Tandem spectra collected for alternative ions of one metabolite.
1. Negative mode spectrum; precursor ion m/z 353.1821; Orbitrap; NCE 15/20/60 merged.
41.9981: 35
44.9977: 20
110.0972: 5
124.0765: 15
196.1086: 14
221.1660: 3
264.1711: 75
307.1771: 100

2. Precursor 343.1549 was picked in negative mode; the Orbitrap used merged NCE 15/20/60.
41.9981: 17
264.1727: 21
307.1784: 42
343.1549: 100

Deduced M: 308.1839 from 353.1821 as [M+HCOO]-, 308.1855 from 343.1549 as [M+Cl]-.
Q: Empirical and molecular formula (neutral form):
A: C15H24N4O3
Q: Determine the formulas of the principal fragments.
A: from the [M+HCOO]- precursor, 307.1771 C15H23N4O3-, 196.1086 C9H14N3O2-, 124.0765 C7H10NO-, 41.9981 CNO-
Q: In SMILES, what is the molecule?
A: CC(C)(C)n1cc(CNC(=O)NCC2CCC2)c(=O)[nH]c1=O
